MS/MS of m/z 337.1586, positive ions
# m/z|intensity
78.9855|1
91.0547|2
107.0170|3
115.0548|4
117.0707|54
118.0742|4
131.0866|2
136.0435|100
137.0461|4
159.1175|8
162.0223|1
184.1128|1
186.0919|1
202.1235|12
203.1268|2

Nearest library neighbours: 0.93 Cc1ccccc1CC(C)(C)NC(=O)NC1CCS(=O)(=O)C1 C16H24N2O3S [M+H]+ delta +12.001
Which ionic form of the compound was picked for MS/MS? [M+H]+
Composition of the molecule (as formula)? C17H24N2O3S
DBE: 7
Propose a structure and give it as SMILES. C(=O)(NCC1(C)CCCc2ccccc21)N1CCS(=O)(=O)CC1
Which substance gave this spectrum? N-[(1-methyl-1,2,3,4-tetrahydronaphthalen-1-yl)methyl]-1,1-dioxo-1lambda6-thiomorpholine-4-carboxamide
Instrument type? Bruker timsTOF Pro 2
Which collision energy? 40 eV
Collision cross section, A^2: 177.6
